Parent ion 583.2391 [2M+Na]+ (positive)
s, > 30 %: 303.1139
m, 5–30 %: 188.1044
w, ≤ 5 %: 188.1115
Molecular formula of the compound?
C14H20N2O2S
Assign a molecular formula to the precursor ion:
C28H40N4NaO4S2+
Key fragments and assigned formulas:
303.1139 C14H20N2NaO2S+, 188.1044 C10H15NNaO+
Predicted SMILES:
CCOc1ccccc1CN(C)C(=O)C1CSCN1
Instrument:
Bruker timsTOF Pro 2
CE:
40 eV
Collision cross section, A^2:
246.1
